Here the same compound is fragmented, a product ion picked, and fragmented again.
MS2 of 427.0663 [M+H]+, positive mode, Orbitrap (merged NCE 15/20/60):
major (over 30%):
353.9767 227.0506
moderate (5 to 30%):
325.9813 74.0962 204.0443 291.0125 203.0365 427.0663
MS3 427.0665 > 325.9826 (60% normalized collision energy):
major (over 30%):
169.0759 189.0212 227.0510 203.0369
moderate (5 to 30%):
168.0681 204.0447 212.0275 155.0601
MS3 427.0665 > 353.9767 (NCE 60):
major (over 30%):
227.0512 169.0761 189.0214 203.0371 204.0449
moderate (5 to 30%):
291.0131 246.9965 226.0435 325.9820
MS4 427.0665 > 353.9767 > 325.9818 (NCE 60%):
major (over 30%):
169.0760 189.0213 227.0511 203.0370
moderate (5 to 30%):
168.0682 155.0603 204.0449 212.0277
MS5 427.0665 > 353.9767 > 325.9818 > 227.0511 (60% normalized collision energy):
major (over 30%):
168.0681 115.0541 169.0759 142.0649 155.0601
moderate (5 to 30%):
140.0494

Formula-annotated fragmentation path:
C17H20ClN4O3S2+ -(C5H11NO)-> C12H9ClN3O2S2+
C17H20ClN4O3S2+ -(C4H11N)-> C13H9ClN3O3S2+ -(CO)-> C12H9ClN3O2S2+ -(ClO2S)-> C12H9N3S+
Formula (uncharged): C17H19ClN4O3S2. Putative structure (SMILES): CCN(CC)C(=O)CSc1ncc2c(n1)-c1cc(Cl)ccc1N(C)S2(=O)=O.
